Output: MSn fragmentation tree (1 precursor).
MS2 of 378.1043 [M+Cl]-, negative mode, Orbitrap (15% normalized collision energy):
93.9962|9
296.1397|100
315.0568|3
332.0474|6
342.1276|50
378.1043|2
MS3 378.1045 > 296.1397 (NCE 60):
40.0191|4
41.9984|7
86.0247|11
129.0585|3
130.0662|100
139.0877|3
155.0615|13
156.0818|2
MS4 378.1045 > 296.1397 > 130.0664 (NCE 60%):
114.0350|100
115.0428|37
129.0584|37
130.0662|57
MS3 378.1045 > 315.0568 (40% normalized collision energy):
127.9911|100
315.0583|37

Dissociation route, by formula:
C18H21ClN3O2S- -(CH3ClS)-> C17H18N3O2- -(C8H10N2O2)-> C9H8N-
FORMULA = C18H21N3O2S
SMILES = Cc1cccc2cc(C(=O)N3CSCC3C(=O)NCC3CC3)[nH]c12
